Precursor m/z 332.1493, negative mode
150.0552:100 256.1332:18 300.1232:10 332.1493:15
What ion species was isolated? [M-H]-
Possible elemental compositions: C18H23NO5 (-3.1 ppm), C9H25FN5O5P (-3.5 ppm), C10H25ClFN5O4 (-4.0 ppm), C13H27Cl2F2N3 (+4.7 ppm); 19 CHNOPSFCl formulas within 5 ppm
Formula: C18H23NO5
Name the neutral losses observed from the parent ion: CH4O (methanol) to 300.1232
Which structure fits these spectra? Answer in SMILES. COC(=O)c1ccccc1NC(=O)C1CCC(C)(C(=O)O)C1(C)C
MS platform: Orbitrap ID-X
Collision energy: NCE 30
